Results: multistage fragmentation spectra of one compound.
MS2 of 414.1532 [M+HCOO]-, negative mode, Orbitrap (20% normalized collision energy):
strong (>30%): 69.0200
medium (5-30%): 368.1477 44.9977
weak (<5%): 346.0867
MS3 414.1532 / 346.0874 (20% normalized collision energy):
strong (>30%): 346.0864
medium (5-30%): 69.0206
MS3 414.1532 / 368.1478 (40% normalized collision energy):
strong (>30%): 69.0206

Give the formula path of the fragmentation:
C18H20N7O5-, minus CH2O2 gives C17H18N7O3-
What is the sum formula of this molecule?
C17H19N7O3
SMILES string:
C1(=O)CCC2(C)N(CC(=O)NCCn3ncnn3)C(=O)c3ccccc3N12
